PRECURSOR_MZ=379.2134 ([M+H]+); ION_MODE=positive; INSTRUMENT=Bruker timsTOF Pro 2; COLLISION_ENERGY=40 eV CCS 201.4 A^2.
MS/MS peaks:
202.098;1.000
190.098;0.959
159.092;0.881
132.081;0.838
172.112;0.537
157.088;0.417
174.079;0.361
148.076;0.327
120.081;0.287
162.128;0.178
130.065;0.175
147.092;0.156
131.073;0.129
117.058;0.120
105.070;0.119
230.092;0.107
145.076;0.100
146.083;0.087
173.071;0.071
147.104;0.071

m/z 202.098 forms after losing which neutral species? C11H15NO. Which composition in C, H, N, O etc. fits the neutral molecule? C22H26N4O2. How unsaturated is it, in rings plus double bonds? 12. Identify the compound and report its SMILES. Cc1ccc(C)c(-n2cnc(=O)n2CC(=O)Nc2c(C)cccc2C(C)C)c1.
